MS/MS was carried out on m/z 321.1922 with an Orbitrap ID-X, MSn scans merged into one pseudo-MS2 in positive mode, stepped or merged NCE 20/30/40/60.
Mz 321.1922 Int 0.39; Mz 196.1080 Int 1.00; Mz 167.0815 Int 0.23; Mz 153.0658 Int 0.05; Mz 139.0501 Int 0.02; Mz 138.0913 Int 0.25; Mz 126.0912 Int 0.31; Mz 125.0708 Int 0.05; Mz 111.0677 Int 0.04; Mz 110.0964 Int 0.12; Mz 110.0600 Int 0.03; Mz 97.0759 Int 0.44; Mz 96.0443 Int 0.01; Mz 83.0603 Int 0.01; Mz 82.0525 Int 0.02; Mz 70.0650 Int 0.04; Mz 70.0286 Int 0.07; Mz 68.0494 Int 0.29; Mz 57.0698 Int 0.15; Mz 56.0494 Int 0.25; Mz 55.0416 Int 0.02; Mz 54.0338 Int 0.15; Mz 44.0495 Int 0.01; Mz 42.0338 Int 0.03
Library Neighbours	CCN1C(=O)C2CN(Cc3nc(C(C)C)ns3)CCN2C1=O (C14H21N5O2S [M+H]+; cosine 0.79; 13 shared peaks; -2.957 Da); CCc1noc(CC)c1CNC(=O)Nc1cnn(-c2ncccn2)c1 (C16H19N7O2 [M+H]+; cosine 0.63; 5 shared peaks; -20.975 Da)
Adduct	[M+H]+
Formula	C16H24N4O3
Precursor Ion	C16H25N4O3+
Fragments	196.1080 C9H14N3O2+, 126.0912 C7H12NO+, 97.0759 C5H9N2+
Rdbe	7
Smiles	CCN1C(=O)C2CN(Cc3nc(C(C)(C)C)co3)CCN2C1=O
